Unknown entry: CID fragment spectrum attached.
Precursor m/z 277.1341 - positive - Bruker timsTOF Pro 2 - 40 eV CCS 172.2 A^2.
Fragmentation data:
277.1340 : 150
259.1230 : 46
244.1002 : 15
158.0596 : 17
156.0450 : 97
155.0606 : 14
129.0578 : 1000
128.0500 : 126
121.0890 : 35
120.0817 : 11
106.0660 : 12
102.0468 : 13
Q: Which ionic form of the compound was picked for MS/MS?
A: [M+H]+
Q: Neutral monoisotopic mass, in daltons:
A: 276.1263
Q: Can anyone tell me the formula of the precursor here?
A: C18H17N2O+
Q: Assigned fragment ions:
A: 259.1230 C18H15N2+; 156.0450 C10H6NO+; 129.0578 C9H7N+; 128.0500 C9H6N+; 121.0890 C8H11N+
Q: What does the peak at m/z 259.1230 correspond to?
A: C18H15N2+
Q: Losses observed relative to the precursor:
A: H2O (water) to 259.1230
Q: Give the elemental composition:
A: C18H16N2O
Q: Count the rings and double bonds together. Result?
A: 12
Q: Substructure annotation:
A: amide; benzene ring; pyridine
Q: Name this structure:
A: N-(2,5-dimethylphenyl)quinoline-6-carboxamide
Q: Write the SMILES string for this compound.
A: Cc1ccc(C)c(NC(=O)c2ccc3ncccc3c2)c1
